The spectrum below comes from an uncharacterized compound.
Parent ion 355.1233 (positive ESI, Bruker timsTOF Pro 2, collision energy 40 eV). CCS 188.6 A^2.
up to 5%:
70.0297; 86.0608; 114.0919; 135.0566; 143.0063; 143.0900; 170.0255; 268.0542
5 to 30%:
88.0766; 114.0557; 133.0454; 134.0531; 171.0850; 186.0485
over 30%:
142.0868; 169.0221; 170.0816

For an [M+H]+ ion, the uncharged species has mass 355.1233 - 1.0073 = 354.1160 Da.
95 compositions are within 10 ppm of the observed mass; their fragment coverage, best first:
C17H20ClFN2O3 +3.9 ppm, 92%
C13H21F2N2O5P +1.2 ppm, 86%
C15H19FN4O3S -0.5 ppm, 78%
Since C17H20ClFN2O3 explains more fragment intensity than any rival, it was chosen (+3.9 ppm, RDBE 8).
Major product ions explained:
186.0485 C9H10ClFN+, loss of C8H11NO3
170.0816 C8H12NO3+, loss of C9H9ClFN
169.0221 C9H7ClF+, loss of C8H14N2O3
142.0868 C7H12NO2+, loss of C10H9ClFNO
134.0531 C9H7F+, loss of C8H14ClN2O3
133.0454 C9H6F+, loss of C8H15ClN2O3
114.0557 C5H8NO2+, loss of C12H13ClFNO
88.0766 C4H10NO+, loss of C13H11ClFNO2
Matched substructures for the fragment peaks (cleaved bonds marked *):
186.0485 *NC1CC1c1c(F)cccc1Cl
170.0816 *C(=O)CCC(=O)N1CCOCC1
169.0221 *C1CC1c1c(F)cccc1Cl
142.0868 *CCC(=O)N1CCOCC1
Verdict: N-[(1R,2S)-2-(2-chloro-6-fluorophenyl)cyclopropyl]-4-(morpholin-4-yl)-4-oxobutanamide, formula C17H20ClFN2O3, SMILES O=C(CCC(=O)N1CCOCC1)NC1CC1c1c(F)cccc1Cl.
